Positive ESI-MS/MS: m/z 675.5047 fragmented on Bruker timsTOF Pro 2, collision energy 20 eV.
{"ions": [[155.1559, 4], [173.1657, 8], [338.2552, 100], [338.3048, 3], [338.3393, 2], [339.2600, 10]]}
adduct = [2M+H]+
neutral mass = 337.2478
formula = C17H31N5O2
fragments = 338.2552 C17H32N5O2+; 173.1657 C9H21N2O+; 155.1559 C9H19N2+
rdbe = 5
groups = alcohol; tertiary amine; urea; piperazine; pyrazole
smiles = N1(C(=O)Nc2c(C)nn(CC)c2C)CCN(CC(C)(C)O)CC1C
